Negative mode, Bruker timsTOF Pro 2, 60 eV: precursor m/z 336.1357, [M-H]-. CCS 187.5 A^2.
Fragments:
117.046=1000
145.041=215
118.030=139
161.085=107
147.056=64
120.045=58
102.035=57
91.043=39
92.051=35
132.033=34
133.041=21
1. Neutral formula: C19H19N3O3
2. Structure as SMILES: CCCC(=O)Nc1ccc(C(=O)N2CC(=O)Nc3ccccc32)cc1
3. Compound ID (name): N-[4-(3-oxo-1,2,3,4-tetrahydroquinoxaline-1-carbonyl)phenyl]butanamide
